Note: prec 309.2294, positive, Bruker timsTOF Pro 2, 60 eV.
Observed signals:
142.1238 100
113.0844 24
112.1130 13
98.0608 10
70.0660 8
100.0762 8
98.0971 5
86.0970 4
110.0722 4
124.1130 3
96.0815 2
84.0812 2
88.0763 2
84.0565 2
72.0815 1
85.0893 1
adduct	[M+H]+
formula	C16H28N4O2
smiles	CCC1CN(C(C)C(=O)Nc2ccnn2C(C)CC)CCO1
